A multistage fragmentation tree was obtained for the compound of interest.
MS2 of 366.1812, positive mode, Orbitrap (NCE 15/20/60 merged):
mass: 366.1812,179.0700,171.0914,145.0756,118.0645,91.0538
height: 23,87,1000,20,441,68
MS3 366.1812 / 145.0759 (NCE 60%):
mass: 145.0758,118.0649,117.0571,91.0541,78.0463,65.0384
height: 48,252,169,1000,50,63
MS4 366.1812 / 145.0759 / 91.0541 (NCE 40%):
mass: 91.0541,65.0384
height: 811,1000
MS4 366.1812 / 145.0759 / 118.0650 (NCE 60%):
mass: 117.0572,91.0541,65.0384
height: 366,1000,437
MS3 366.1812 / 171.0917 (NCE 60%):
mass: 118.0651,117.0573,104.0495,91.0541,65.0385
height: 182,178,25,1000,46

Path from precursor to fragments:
C21H24N3O3+, minus C12H15NO3 gives C9H9N2+, minus C2H2N2 gives C7H7+
C21H24N3O3+, minus C12H15NO3 gives C9H9N2+, minus CHN gives C8H8N+
C21H24N3O3+, minus C10H13NO3 gives C11H11N2+
ADDUCT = [M+H]+
FORMULA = C21H23N3O3
SMILES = COC(=O)c1cc(CNC(C)c2ncc(-c3ccccc3)[nH]2)ccc1OC
